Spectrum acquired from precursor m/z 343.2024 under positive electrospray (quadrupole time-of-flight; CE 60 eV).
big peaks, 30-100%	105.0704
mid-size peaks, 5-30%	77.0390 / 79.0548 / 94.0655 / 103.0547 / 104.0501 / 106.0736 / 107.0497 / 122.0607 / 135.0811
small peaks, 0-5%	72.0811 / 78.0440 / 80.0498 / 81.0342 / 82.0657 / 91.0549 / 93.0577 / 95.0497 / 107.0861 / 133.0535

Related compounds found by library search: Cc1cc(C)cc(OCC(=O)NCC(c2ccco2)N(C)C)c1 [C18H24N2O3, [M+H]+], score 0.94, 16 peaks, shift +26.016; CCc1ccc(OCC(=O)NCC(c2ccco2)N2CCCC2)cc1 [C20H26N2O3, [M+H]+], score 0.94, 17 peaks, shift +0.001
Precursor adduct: [M+H]+
Which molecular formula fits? C20H26N2O3
Label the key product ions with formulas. 105.0704 C8H9+, 79.0548 C6H7+, 77.0390 C6H5+
Structurally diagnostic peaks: 77.0390 = phenyl
Connectivity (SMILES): Cc1cccc(OCC(=O)NCC(c2ccco2)N2CCCC2)c1C
